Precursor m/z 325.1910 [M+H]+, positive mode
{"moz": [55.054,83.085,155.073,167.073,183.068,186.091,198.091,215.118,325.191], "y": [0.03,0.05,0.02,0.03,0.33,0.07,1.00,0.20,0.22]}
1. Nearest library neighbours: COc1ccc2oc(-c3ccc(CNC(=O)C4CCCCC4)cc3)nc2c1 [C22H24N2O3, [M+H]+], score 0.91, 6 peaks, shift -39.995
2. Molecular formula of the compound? C20H24N2O2
3. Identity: 2-CYCLOPENTYL-N-{[2-(4-METHOXYPHENYL)PYRIDIN-3-YL]METHYL}ACETAMIDE
4. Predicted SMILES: COc1ccc(-c2ncccc2CNC(=O)CC2CCCC2)cc1
5. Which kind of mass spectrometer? Orbitrap ID-X
6. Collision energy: 45% (normalized)
